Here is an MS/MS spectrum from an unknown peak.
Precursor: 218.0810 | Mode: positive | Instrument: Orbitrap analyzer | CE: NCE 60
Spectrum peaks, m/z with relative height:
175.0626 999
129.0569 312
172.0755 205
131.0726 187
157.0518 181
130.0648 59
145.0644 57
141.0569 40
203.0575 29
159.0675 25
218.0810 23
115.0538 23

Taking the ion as [M+H]+, the neutral mass is 218.0810 - 1.0073 = 217.0737 Da.
Filtering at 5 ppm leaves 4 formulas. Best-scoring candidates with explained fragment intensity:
C12H11NO3 -0.8 ppm, 100%
C7H12ClN5O +3.2 ppm, 47%
C6H12N5O2P +4.0 ppm, 73%
C12H11NO3 accounts for the largest share of fragment intensity and is selected (-0.8 ppm, RDBE 8).
Product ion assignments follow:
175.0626 C10H9NO2+, loss of C2H3O
172.0755 C11H10NO+, loss of formic acid (or H2O + CO) (CH2O2)
157.0518 C10H7NO+, loss of C2H5O2
141.0569 C10H7N+, loss of C2H5O3
131.0726 C9H9N+, loss of C3H3O3
130.0648 C9H8N+, loss of C3H4O3
129.0569 C9H7N+, loss of C3H5O3
The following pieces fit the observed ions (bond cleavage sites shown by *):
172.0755 *c1cc2ccc(OC)cc2nc1C
141.0569 *c1ccc2cc(*)c(C)nc2c1
Identification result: 7-methoxy-2-methylquinoline-3-carboxylic acid (C12H11NO3) with SMILES COc1ccc2cc(C(=O)O)c(C)nc2c1.
